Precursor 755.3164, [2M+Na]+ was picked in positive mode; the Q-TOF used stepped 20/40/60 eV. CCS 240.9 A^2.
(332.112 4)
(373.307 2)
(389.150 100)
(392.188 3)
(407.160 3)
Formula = C18H26N2O4S
Fragments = 389.150 C18H26N2NaO4S+
